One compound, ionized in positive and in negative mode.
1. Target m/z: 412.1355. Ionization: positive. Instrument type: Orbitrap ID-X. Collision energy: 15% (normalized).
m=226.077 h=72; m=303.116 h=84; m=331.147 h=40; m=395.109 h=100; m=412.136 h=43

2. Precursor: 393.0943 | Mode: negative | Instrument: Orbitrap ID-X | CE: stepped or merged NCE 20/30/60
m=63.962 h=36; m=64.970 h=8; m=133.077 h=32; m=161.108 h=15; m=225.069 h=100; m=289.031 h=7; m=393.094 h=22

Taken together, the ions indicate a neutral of 394.1017 from 412.1355 as [M+NH4]+; 394.1016 from 393.0943 as [M-H]-.
1. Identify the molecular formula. C18H22N2O4S2
2. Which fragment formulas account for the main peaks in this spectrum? from the [M-H]- precursor, 225.069 C10H13N2O2S-; 161.108 C10H13N2-; 133.077 C8H9N2-; 64.970 HO2S-; 63.962 O2S-
3. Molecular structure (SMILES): Cc1ccc(N2CCCS2(=O)=O)cc1NS(=O)(=O)CCc1ccccc1
